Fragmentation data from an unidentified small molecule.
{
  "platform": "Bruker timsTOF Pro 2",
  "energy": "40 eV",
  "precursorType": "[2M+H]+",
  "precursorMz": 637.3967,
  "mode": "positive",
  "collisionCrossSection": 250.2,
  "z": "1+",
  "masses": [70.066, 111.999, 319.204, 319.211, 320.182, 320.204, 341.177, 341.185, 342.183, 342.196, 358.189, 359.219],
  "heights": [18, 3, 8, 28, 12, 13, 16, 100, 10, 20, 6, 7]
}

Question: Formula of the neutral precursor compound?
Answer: C18H26N2O3
Question: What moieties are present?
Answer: amide; pyrrolidine; furan
Question: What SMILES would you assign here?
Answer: CC(=O)NCc1ccc(C(=O)N2CCCC2C2CCCCC2)o1
Question: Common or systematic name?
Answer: N-{[5-(2-cyclohexylpyrrolidine-1-carbonyl)furan-2-yl]methyl}acetamide
